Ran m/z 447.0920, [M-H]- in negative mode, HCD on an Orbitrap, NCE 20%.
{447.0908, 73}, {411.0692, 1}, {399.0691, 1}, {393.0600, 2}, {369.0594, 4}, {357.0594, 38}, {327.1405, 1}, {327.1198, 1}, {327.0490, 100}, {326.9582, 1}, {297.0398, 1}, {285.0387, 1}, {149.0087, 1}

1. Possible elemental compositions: C21H17ClN8S (+1.6 ppm), C15H24ClF3N4O2S2 (+2.6 ppm), C21H20O11 (-2.9 ppm), C19H18F5N2O3P (+3.9 ppm); 173 CHNOPSFCl formulas within 5 ppm
2. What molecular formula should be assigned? C21H20O11
3. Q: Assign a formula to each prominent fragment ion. 369.0594 C19H13O8-, 357.0594 C18H13O8-, 327.0490 C17H11O7-
4. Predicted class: Phenylpropanoids and polyketides > Flavonoids > Flavonoid glycosides
5. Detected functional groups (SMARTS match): phenol, alcohol, benzene ring
6. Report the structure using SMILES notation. O=c1cc(-c2ccc(O)c(O)c2)oc2c(C3OC(CO)C(O)C(O)C3O)c(O)cc(O)c12
7. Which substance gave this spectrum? Orientin
8. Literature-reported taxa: Passiflora incarnata, Vitex polygama and others
